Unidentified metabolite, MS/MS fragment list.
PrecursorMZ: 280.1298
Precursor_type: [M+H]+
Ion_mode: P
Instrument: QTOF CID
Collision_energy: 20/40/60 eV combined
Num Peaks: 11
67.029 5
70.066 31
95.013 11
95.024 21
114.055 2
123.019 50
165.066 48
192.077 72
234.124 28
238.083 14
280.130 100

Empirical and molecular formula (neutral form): C13H17N3O4
Which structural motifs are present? carboxylic acid; amide; pyrrolidine
Structure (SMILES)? CCCn1nc(C(=O)N2CCCC2C(=O)O)ccc1=O
